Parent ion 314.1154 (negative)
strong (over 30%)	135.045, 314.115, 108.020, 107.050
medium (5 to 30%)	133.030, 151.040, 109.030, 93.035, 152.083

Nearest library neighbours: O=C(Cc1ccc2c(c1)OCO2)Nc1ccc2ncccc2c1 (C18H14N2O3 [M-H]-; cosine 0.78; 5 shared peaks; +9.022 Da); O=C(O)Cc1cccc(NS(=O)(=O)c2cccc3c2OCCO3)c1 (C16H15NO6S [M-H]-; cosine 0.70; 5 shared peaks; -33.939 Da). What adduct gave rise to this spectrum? [M-H]-. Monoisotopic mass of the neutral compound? 315.1219. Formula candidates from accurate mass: C16H17N3O4 (+2.4 ppm), C19H16F3N (-2.6 ppm), C10H19F2N3O6 (-4.8 ppm); 20 CHNOPSFCl formulas within 5 ppm. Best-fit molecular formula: C16H17N3O4. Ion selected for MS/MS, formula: C16H16N3O4-. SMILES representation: O=C(Cc1ccc2c(c1)OCO2)Nc1cnn(C2CCOC2)c1. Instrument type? Orbitrap ID-X. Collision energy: NCE 30.
